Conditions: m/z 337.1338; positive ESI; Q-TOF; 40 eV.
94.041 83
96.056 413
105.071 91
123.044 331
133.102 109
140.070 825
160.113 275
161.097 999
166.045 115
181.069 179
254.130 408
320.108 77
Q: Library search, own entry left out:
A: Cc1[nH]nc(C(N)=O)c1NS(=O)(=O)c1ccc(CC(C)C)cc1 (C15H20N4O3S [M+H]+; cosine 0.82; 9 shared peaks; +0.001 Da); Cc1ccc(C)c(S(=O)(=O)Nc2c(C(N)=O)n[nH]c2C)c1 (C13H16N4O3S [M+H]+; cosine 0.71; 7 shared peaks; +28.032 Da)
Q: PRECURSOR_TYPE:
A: [M+H]+
Q: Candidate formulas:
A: C15H20N4O3S (+2.7 ppm), C14H22ClF5O (-4.2 ppm), C14H19F3N2O4 (-9.4 ppm), C11H22F2O9 (+9.9 ppm); 65 CHNOPSFCl formulas within 10 ppm
Q: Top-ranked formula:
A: C15H20N4O3S
Q: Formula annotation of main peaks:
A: 320.108 C15H18N3O3S+; 181.069 C10H13OS+; 133.102 C10H13+; 96.056 C4H6N3+; 94.041 C4H4N3+
Q: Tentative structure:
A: Cn1cc(NS(=O)(=O)c2ccc(C(C)(C)C)cc2)c(C(N)=O)n1
Q: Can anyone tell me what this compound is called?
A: 4-(4-tert-butylbenzenesulfonamido)-1-methyl-1H-pyrazole-3-carboxamide
